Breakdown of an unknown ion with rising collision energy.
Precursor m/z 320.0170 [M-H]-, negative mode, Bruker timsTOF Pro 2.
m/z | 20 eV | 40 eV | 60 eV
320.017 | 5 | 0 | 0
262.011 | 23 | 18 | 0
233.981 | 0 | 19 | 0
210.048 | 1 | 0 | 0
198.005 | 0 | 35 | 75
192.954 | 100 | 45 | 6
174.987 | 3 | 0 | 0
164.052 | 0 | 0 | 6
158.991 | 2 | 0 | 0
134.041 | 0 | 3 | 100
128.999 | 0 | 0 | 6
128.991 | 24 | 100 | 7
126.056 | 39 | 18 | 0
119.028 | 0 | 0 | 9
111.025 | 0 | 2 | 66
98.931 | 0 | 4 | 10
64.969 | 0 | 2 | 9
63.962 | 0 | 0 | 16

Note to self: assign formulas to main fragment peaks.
262.011 C10H10ClFNO2S-, 233.981 C8H6ClFNO2S-, 198.005 C8H5FNO2S-, 192.954 C6H3ClFO2S-, 128.991 C6H3ClF-, 126.056 C6H8NO2-, 63.962 O2S-
What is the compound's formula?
C12H13ClFNO4S
Q: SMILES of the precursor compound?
O=S(=O)(c1ccc(F)cc1Cl)N(CC(=O)O)C1CCC1
